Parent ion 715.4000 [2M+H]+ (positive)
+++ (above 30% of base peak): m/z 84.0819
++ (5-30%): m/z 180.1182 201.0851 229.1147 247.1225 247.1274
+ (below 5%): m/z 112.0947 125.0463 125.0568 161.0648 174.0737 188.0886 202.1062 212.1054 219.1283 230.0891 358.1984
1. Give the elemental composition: C19H24FN5O
2. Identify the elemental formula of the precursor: C38H49F2N10O2+
3. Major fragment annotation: 180.1182 C11H15FN+, 84.0819 C5H10N+
4. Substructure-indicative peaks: 84.0819 = tetrahydropyridinium (piperidine type)
5. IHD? 10
6. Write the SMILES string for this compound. CC1CCN(C(=O)c2cn(C3CCCNC3)nn2)C1c1cccc(F)c1
7. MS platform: Bruker timsTOF Pro 2
8. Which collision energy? 60 eV
9. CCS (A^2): 264.5
